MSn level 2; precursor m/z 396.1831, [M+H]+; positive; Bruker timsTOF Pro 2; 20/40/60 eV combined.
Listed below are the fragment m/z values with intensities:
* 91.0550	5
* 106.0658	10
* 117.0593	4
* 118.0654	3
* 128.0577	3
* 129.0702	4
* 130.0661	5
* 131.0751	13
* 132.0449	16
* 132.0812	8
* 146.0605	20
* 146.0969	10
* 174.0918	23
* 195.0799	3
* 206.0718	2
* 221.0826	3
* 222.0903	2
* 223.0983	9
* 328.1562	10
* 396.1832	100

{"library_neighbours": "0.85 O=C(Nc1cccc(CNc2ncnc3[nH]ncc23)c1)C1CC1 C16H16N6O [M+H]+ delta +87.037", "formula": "C24H21N5O", "rdbe": "17", "smiles": "C(=O)(Nc1cccc(CNc2nc(-c3ccncc3)nc3ccccc23)c1)C1CC1"}
